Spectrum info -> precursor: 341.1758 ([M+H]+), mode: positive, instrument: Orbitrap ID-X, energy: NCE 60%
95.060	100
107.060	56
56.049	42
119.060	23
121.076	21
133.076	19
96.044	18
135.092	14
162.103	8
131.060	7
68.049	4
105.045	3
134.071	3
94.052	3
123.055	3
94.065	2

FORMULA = C22H20N4
FRAGMENTS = 107.060 C6H7N2+; 95.060 C5H7N2+; 56.049 C3H6N+
SMILES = c1ccc(N2CCN(N=C3c4ccccc4-c4ccccc43)CC2)nc1
